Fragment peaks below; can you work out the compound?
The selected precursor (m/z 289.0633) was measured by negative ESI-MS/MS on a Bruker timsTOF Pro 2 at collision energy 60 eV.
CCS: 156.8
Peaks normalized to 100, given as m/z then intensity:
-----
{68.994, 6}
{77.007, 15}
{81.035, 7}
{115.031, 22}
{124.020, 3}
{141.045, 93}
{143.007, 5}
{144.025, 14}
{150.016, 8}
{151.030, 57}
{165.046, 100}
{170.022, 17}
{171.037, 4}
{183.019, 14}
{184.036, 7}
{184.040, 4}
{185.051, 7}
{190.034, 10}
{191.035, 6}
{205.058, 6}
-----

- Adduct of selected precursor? [M-H]-
- Formula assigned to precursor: C12H12F3N2OS-
- What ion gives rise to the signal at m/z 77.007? C2H5OS-
- If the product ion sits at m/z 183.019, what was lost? C4H10OS
- what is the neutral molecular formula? C12H13F3N2OS
- Unsaturation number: 6
- In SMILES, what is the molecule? CC(CS(C)=O)Nc1cc(C#N)ccc1C(F)(F)F
